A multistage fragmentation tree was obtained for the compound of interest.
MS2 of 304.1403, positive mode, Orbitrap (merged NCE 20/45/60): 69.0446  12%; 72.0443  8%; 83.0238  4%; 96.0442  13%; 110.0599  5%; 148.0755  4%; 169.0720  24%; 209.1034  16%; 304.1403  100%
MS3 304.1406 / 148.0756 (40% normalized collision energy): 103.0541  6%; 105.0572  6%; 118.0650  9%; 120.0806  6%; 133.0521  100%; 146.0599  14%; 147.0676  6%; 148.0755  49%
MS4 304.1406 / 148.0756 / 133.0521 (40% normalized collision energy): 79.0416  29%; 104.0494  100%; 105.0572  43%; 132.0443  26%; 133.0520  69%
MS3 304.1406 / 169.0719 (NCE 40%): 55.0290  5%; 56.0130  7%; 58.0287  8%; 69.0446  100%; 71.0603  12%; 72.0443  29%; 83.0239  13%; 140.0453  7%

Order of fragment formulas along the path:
C14H18N5O3+, minus C5H8N4O2 gives C9H10NO+, minus CH3 gives C8H7NO+
C14H18N5O3+, minus C8H9NO gives C6H9N4O2+
Identify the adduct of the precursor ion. [M+H]+. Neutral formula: C14H17N5O3. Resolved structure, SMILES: n1cccc(OCC2CN(c3nc(OC)nc(OC)n3)C2)c1.
